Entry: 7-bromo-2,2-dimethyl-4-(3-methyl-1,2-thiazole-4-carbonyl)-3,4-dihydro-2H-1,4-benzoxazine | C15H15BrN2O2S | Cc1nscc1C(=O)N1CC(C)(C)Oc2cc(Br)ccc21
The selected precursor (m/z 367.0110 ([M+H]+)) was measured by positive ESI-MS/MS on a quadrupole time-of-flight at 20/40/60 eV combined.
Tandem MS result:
strong (>30%): 367.011 [C15H16BrN2O2S+]
medium (5-30%): 126.002 [C5H4NOS+] 217.019 [C11H7NO2S+] 255.114 256.043 [C14H10NO2S+] 287.087 [C15H15N2O2S+] 294.930 [C11H6BrNO2S+] 295.939 [C11H7BrNO2S+] 349.985 [C15H13BrNO2S+]
weak (<5%): 117.056 128.017 [C5H6NOS+] 159.014 184.111 187.009 216.012 [C11H6NO2S+] 228.013 [C12H6NO2S+] 232.030 [C11H8N2O2S+] 249.933
CCS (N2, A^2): 176.7
